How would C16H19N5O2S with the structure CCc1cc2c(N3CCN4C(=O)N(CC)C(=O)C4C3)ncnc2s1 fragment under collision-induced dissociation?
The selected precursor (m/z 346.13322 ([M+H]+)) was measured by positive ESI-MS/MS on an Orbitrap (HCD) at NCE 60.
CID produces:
{44.04949, 11} (C2H6N+); {68.04936, 100} (C4H6N+); {163.03223, 22} (C8H7N2S+); {164.04001, 19} (C8H8N2S+); {167.08134, 18} (C8H11N2O2+); {179.06367, 14}; {180.05891, 18} (C8H10N3S+); {191.05098, 48} (C9H9N3S+); {192.05887, 99} (C9H10N3S+); {204.05879, 17} (C10H10N3S+); {206.07434, 86} (C10H12N3S+); {245.08546, 15} (C12H13N4S+)
